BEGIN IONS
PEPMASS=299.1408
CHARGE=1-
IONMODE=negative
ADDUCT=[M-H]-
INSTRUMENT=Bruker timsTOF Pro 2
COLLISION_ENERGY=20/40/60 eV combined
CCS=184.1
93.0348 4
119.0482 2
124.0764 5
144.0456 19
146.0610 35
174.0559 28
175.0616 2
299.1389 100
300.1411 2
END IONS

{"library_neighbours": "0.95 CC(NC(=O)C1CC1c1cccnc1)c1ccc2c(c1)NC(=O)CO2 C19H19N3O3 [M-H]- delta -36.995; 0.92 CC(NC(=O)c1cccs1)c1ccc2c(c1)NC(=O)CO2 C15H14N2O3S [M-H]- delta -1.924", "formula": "C17H20N2O3", "fragments": "174.0559 C10H8NO2-, 146.0610 C9H8NO-, 144.0456 C9H6NO-, 124.0764 C7H10NO-, 93.0348 C6H5O-", "smiles": "CC(NC(=O)CC1C=CCC1)c1ccc2c(c1)NC(=O)CO2", "name": "2-(cyclopent-2-en-1-yl)-N-[1-(3-oxo-3,4-dihydro-2H-1,4-benzoxazin-6-yl)ethyl]acetamide"}
